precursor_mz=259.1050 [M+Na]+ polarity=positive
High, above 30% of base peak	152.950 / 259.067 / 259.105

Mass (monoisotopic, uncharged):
236.1161
Which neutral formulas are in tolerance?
C10H18F2N2S (-0.4 ppm), C12H16N2O3 (-1.3 ppm), C7H17ClN6O (+2.3 ppm), C6H17N6O2P (+3.0 ppm)
Molecular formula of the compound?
C12H16N2O3
How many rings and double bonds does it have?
6
MS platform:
Orbitrap ID-X
Energy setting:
NCE 30
